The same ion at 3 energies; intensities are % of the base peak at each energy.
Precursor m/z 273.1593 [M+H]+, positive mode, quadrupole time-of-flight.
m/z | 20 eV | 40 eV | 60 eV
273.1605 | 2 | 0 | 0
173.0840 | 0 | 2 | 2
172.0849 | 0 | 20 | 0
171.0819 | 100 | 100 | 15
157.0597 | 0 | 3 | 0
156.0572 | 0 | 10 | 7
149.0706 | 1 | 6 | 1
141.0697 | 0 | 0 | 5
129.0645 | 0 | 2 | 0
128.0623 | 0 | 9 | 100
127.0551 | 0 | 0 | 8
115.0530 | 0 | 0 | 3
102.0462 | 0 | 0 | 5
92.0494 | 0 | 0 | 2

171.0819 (C12H11O+) rules the low-energy spectrum, and 128.0623 (C10H8+) rules the high-energy one.
1. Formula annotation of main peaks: 171.0819 C12H11O+; 156.0572 C11H8O+; 128.0623 C10H8+
2. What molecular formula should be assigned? C16H20N2O2
3. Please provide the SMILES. COc1ccc2cc(CN(C)CCC(N)=O)ccc2c1
